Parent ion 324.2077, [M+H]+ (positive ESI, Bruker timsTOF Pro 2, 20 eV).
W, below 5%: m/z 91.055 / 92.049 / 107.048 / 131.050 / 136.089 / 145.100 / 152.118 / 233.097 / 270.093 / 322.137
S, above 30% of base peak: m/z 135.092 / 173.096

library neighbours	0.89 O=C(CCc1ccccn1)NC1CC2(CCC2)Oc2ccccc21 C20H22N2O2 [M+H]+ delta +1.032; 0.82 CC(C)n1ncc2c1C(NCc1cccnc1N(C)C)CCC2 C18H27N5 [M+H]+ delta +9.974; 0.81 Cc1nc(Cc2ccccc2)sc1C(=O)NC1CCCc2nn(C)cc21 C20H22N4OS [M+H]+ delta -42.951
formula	C20H25N3O
fragments	173.096 C12H13O+; 135.092 C8H11N2+; 131.050 C9H7O+
smiles	CN(C)c1ncccc1CNC1CC2(CCC2)Oc2ccccc21
